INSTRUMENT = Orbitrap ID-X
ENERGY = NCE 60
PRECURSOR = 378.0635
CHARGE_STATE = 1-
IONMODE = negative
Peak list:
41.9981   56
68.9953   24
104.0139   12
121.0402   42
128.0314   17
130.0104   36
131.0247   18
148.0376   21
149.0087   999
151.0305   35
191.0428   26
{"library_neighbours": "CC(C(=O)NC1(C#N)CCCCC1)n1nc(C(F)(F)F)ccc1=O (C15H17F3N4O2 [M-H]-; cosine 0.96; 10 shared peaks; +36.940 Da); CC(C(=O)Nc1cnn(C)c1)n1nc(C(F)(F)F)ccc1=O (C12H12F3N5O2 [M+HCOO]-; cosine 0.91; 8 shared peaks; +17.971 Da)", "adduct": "[M+Cl]-", "neutral_mass": "343.0944", "candidate_formulas": "C14H24Cl2FNOS (+0.4 ppm), C15H13F4N3O2 (-0.8 ppm), C11H20F2N3O3PS (+2.9 ppm), C16H9N9O (+3.2 ppm), C20H13N3O3 (-4.6 ppm); 42 CHNOPSFCl formulas within 5 ppm", "formula": "C15H13F4N3O2", "fragments": "121.0402 C6H5N2O-; 41.9981 CNO-", "diagnostic_ions": "41.9981 = cyanate", "groups": "amide; benzene ring; trifluoromethyl; aryl fluoride", "smiles": "c1(NC(=O)C(C)n2nc(C(F)(F)F)ccc2=O)cc(F)ccc1C"}
